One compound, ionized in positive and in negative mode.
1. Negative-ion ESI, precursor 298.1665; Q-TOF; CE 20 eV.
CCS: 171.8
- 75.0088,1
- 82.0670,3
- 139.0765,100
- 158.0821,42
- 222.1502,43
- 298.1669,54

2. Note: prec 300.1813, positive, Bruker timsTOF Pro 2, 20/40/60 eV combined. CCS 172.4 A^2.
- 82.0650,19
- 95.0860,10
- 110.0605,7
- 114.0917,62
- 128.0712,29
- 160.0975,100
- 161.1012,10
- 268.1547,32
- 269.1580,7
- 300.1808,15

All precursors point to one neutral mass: 299.1738 from 298.1665 as [M-H]-; 299.1740 from 300.1813 as [M+H]+.
Formula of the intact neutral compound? C15H25NO5
Key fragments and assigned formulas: from the [M-H]- precursor, 222.1502 C13H20NO2-, 158.0821 C7H12NO3-, 139.0765 C8H11O2-, 82.0670 C5H8N-
Proposed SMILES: COCC1(C(=O)O)CCCN1C(=O)CCC1CCOCC1
